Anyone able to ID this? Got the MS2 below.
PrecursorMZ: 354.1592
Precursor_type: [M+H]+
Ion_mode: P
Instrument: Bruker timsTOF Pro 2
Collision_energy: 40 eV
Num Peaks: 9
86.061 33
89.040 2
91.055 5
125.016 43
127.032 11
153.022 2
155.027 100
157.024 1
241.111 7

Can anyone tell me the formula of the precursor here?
C17H25ClN3O3+
What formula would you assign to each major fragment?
241.111 C12H18ClN2O+, 155.027 C8H8ClO+, 127.032 C7H8Cl+, 125.016 C7H6Cl+, 86.061 C4H8NO+
What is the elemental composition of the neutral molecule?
C17H24ClN3O3
Identified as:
3-{4-[(5-chloro-2-methoxyphenyl)methyl]piperazine-1-carbonyl}morpholine
Elucidated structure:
COc1ccc(Cl)cc1CN1CCN(C(=O)C2COCCN2)CC1
